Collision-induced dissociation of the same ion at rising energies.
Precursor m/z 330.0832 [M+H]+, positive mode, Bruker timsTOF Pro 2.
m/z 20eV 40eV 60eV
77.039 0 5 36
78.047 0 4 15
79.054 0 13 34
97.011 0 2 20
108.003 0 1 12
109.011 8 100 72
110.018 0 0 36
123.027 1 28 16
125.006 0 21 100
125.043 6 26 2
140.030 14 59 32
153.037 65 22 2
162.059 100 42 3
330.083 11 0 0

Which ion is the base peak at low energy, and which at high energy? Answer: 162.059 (C6H12NO2S+) and 125.006 (C6H5OS+), respectively.
1. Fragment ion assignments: 162.059 C6H12NO2S+; 153.037 C8H9OS+; 140.030 C7H8OS+; 125.043 C7H9S+; 125.006 C6H5OS+; 123.027 C7H7S+; 110.018 C6H6S+; 109.011 C6H5S+
2. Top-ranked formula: C14H19NO4S2
3. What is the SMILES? CSc1ccc(OCC(=O)N(C)C2CCS(=O)(=O)C2)cc1
4. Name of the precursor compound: N-(1,1-dioxo-1lambda6-thiolan-3-yl)-N-methyl-2-[4-(methylsulfanyl)phenoxy]acetamide
